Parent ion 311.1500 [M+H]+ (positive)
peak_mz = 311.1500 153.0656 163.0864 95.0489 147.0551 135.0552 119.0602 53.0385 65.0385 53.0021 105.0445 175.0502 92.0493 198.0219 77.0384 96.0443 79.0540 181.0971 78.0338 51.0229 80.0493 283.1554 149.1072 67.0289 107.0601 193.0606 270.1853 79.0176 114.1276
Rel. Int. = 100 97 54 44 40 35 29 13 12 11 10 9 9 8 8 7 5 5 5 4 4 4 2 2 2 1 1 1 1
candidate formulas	C17H26OS2 (+0.7 ppm), C17H18N4O2 (-0.8 ppm), C14H22ClF3N2 (+1.2 ppm), C8H20FN8O2P (-1.2 ppm), C10H15FN10O (+4.2 ppm); 18 CHNOPSFCl formulas within 5 ppm
formula	C17H18N4O2
fragments	163.0864 C9H11N2O+, 147.0551 C8H7N2O+, 135.0552 C7H7N2O+, 119.0602 C7H7N2+, 105.0445 C6H5N2+
diagnostic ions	77.0384 = phenyl
rdbe	11
name	4-(3-cyclopropyl-1-ethyl-1H-pyrazole-5-carbonyl)-1,2,3,4-tetrahydroquinoxalin-2-one
smiles	CCn1nc(C2CC2)cc1C(=O)N1CC(=O)Nc2ccccc21
instrument	Orbitrap ID-X, MSn scans merged into one pseudo-MS2
collision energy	NCE 20/30/40/45/60 merged
